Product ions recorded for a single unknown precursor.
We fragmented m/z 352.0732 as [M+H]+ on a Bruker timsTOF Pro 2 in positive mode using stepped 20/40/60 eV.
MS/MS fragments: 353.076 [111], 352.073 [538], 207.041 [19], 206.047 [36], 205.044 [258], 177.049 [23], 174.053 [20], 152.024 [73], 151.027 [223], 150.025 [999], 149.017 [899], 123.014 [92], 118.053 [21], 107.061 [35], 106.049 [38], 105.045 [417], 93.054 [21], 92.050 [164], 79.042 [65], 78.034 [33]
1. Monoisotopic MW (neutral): 351.0653
2. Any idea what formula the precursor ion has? C16H13F3N3OS+
3. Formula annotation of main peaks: 205.044 C10H9N2OS+
4. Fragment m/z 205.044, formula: C10H9N2OS+
5. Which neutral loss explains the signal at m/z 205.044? C6H4F3N
6. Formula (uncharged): C16H12F3N3OS
7. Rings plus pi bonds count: 11
8. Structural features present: amide; thioether; benzene ring; pyridine; imidazole; aryl fluoride
9. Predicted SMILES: CC(Sc1ncc2ccccn12)C(=O)Nc1ccc(F)c(F)c1F
10. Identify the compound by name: 2-{imidazo[1,5-a]pyridin-3-ylsulfanyl}-N-(2,3,4-trifluorophenyl)propanamide
